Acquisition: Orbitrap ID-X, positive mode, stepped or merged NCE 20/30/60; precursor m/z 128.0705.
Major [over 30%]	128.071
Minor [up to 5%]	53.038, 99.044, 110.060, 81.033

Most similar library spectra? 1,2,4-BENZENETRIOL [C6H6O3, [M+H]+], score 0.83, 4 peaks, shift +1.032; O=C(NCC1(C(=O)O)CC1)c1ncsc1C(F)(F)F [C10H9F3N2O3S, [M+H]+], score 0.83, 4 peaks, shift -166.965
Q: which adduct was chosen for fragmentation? [M+H]+
Neutral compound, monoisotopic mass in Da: 127.0633
Anyone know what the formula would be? C6H9NO2
Output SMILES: O=C(O)C1=CCCNC1
What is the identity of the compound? Guvacine
Known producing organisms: Areca catechu
